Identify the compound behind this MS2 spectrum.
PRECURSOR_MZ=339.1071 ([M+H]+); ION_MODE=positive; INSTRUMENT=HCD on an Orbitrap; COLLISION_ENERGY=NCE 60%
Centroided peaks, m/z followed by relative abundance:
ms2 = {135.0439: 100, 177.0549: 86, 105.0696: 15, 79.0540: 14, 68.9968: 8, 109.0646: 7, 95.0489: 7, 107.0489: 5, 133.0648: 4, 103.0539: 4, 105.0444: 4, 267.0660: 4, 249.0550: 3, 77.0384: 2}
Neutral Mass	338.1002
Precursor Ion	C16H19O8+
Formula	C16H18O8
Groups	alcohol, glycoside, benzene ring
Smiles	Cc1cccc2oc(=O)cc(OC3OC(CO)C(O)C(O)C3O)c12
Name	Gerberinside
Main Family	Asteraceae
